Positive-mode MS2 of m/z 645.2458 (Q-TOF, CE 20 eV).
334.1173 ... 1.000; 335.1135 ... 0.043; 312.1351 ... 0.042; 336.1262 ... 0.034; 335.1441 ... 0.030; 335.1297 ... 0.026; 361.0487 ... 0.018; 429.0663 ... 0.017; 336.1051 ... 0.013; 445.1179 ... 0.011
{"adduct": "[2M+Na]+", "formula": "C17H17N3O3"}
